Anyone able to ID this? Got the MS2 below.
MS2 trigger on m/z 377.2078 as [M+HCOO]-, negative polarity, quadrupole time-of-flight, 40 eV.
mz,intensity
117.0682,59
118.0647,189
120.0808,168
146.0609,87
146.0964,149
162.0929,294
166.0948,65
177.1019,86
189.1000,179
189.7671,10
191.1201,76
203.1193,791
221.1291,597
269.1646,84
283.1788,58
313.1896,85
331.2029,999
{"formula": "C19H28N2O3", "groups": "amide, alcohol, tertiary amine, benzene ring, morpholine", "smiles": "Cc1ccccc1CNC(=O)CN1CCOCC1C1CCCC1O"}
